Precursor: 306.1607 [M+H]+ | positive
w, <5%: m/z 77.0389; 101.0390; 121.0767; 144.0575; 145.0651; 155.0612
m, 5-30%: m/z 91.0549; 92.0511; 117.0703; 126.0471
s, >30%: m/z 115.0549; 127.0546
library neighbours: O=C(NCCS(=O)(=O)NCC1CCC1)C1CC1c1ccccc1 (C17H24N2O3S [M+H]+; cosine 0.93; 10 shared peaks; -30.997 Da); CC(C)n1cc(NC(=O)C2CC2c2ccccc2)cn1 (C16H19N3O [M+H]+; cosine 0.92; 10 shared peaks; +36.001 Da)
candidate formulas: C19H19N3O (+2.0 ppm), C7H22F2N7O2P (-2.1 ppm), C8H21F2N5O5 (+7.7 ppm); 23 CHNOPSFCl formulas within 10 ppm
formula: C19H19N3O
smiles: N#CCCN(Cc1ccccn1)C(=O)C1CC1c1ccccc1
instrument: Bruker timsTOF Pro 2
collision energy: 60 eV
ccs: 172.3
